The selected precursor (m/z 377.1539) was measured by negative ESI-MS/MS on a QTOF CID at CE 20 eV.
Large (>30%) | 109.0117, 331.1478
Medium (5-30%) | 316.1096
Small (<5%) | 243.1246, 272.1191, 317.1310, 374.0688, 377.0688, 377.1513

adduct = [M+HCOO]-
formula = C18H24N2O2S
precursor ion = C19H25N2O4S-
smiles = O=C(NCCSc1ccccc1)C1CCCN(C(=O)C2CC2)C1
